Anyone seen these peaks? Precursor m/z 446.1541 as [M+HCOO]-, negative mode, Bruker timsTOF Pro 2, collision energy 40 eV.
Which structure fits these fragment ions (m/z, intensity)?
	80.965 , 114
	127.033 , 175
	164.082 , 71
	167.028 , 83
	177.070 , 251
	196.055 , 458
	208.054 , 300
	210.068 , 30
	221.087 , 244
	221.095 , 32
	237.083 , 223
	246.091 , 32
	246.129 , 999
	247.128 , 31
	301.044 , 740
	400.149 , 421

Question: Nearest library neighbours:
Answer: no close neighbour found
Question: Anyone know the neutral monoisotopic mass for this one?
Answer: 401.1555
Question: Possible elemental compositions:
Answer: C16H27N5O3S2 (+0.9 ppm), C13H28FN5O4S2 (-1.9 ppm), C17H28N3O4PS (+5.2 ppm), C16H30ClF2N3S2 (+5.3 ppm); 118 CHNOPSFCl formulas within 10 ppm
Question: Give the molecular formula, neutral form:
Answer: C16H27N5O3S2
Question: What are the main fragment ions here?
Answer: 400.149 C16H26N5O3S2-; 301.044 C10H13N4O3S2-; 246.129 C10H20N3O2S-; 221.087 C10H13N4S-; 208.054 C9H10N3OS-; 196.055 C8H10N3OS-; 177.070 C6H13N2O2S-; 127.033 C5H7N2S-
Question: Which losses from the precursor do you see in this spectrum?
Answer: CH2O2 (formic acid from the adduct) to 400.149
Question: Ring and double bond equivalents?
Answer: 6
Question: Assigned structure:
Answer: CNc1snc(C)c1C(=O)N1CCN(S(=O)(=O)N2CCCCCC2)CC1
